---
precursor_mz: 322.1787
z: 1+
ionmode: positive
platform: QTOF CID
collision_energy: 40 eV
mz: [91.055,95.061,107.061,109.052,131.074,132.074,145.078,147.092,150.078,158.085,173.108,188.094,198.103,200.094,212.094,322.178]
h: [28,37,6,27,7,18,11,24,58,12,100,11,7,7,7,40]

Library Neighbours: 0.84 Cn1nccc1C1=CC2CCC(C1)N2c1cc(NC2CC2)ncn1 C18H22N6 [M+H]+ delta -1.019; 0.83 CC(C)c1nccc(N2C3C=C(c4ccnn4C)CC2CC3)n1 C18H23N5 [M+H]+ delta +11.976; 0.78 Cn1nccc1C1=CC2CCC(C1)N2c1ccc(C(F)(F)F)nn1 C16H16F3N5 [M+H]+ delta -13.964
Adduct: [M+H]+
Candidate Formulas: C14H28NO5P (+2.8 ppm), C17H19N7 (+3.8 ppm), C13H24F5NO2 (-4.0 ppm), C9H20F5N7 (+4.3 ppm); 25 CHNOPSFCl formulas within 10 ppm
Formula: C17H19N7
Fragments: 173.108 C11H13N2+; 150.078 C6H8N5+; 91.055 C7H7+
Name: 3-(1-methyl-1H-pyrazol-5-yl)-8-{5-methyl-[1,2,4]triazolo[4,3-c]pyrimidin-7-yl}-8-azabicyclo[3.2.1]oct-2-ene
Smiles: Cc1nc(N2C3C=C(c4ccnn4C)CC2CC3)cc2nncn12
